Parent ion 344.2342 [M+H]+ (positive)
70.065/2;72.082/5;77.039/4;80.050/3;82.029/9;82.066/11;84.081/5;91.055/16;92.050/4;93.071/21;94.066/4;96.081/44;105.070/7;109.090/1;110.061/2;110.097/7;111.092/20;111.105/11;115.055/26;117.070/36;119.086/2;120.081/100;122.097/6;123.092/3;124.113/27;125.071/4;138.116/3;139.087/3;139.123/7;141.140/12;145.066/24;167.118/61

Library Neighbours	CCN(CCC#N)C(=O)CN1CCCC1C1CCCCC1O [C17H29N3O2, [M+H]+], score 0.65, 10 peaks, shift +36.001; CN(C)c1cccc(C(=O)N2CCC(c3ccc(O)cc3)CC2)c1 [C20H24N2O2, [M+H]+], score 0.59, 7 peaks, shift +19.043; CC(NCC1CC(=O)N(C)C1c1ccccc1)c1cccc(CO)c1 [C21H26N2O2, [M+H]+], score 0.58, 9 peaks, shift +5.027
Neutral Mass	343.2260
Formula	C20H29N3O2
Fragments	167.118 C9H15N2O+, 145.066 C10H9O+, 124.113 C8H14N+, 120.081 C8H10N+, 117.070 C9H9+, 115.055 C9H7+, 96.081 C6H10N+, 93.071 C7H9+
Smiles	N12CCCC1CN(C(=O)CC(NC(C)=O)c1ccc(C)cc1)C(C)C2
Instrument	Bruker timsTOF Pro 2
Collision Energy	60 eV
Ccs	185.0
